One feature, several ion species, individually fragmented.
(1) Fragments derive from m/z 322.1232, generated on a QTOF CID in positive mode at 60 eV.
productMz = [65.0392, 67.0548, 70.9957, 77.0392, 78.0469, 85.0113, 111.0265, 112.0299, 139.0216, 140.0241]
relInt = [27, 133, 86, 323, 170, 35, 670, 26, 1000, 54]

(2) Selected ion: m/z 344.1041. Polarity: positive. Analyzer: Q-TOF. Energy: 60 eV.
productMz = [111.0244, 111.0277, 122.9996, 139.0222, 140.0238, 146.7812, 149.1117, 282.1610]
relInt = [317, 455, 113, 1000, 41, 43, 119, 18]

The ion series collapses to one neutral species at 321.1159 from 322.1232 as [M+H]+, 321.1149 from 344.1041 as [M+Na]+.
{"formula": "C15H19N3O3S", "fragments": "from the [M+H]+ precursor, 139.0216 C7H7OS+; 111.0265 C6H7S+; 67.0548 C5H7+", "smiles": "COC1CC(c2nnc(C)o2)N(C(=O)c2cc(C)sc2C)C1"}
